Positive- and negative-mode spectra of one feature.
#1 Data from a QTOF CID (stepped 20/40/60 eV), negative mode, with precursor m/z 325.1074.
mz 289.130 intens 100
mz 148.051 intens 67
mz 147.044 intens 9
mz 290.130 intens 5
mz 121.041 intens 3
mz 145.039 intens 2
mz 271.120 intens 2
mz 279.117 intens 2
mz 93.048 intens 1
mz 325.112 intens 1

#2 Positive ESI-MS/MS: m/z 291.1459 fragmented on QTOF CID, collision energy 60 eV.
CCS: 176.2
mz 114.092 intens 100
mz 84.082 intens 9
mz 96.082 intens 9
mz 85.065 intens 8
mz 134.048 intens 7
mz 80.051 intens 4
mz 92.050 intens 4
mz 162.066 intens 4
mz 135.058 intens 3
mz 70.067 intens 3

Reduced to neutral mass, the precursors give 290.1380 from 325.1074 as [M+Cl]-, 290.1386 from 291.1459 as [M+H]+.
1. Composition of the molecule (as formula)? C14H18N4O3
2. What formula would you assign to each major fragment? from the [M+H]+ precursor, 134.048 C7H6N2O+; 114.092 C6H12NO+; 96.082 C6H10N+; 85.065 C5H9O+; 84.082 C5H10N+
3. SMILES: N1(CC(=O)Nc2ccc3[nH]c(=O)[nH]c3c2)CCCC1CO
